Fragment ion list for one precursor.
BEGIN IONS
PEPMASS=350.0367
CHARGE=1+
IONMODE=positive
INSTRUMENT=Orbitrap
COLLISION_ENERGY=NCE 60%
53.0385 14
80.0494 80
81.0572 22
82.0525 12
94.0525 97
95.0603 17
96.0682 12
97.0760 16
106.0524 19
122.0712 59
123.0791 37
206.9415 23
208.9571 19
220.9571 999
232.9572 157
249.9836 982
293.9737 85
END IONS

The [M+H]+ assignment implies a neutral mass of 350.0367 - 1.0073 = 349.0294 Da.
The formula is C11H16IN3O2 (+2.0 ppm, RDBE 5).
Formulas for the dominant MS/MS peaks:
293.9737 C7H9IN3O2+, loss of butene (C4H8)
249.9836 C6H9IN3+, loss of a Boc group, as isobutene + CO2 (C5H8O2)
232.9572 C6H6IN2+, loss of C5H11NO2
220.9571 C5H6IN2+, loss of C6H11NO2
122.0712 C6H8N3+, loss of C5H9IO2
94.0525 C5H6N2+, loss of C6H11INO2
80.0494 C5H6N+, loss of C6H11IN2O2
Identified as C(C)(C)(C)OC(=O)N1CCc2nc(I)[nH]c2C1 (molecular formula C11H16IN3O2).
